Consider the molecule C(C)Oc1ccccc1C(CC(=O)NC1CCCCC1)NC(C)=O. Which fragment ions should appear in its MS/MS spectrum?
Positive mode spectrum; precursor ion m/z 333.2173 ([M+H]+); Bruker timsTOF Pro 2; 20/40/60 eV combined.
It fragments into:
192.102	24 "C11H14NO2+"
149.097	100 "C10H13O+"
121.066	36 "C8H9O+"
105.071	16 "C8H9+"
103.055	14 "C8H7+"
83.086	15 "C6H11+"
77.039	11 "C6H5+"
